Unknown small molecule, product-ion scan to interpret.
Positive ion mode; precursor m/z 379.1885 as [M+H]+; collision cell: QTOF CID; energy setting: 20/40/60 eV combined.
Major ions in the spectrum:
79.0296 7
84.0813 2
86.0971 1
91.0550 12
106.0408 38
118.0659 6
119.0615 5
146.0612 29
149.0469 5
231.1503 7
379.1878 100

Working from [M+H]+: M = 379.1885 - 1.0073 = 378.1812 Da.
Even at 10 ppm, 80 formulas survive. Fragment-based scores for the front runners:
C15H25F3N6S -0.3 ppm, 100%
C20H22N6O2 +2.1 ppm, 100%
C15H23ClN10 +4.4 ppm, 100%
Fragment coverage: C20H22N6O2 equals C15H23ClN10. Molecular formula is C20H22N6O2 (+2.1 ppm, RDBE 13).
What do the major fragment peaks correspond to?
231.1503 C14H19N2O+, loss of C6H4N4O
149.0469 C6H5N4O+, loss of C14H18N2O
146.0612 C9H8NO+, loss of C11H15N5O
118.0659 C8H8N+, loss of C12H15N5O2
91.0550 C7H7+, loss of C13H16N6O2; benzyl/tropylium
79.0296 C4H3N2+, loss of C16H20N4O2
Matched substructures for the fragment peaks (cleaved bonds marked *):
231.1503 *C(=O)NCc1ccc(CN2CCCCC2)cc1
149.0469 *c1nc(-c2cnccn2)no1
146.0612 *Cc1ccc(CNC(*)=O)cc1
118.0659 *Cc1ccc(CN*)cc1
We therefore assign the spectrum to O=C(NCc1ccc(CN2CCCCC2)cc1)c1nc(-c2cnccn2)no1, a compound of formula C20H22N6O2.
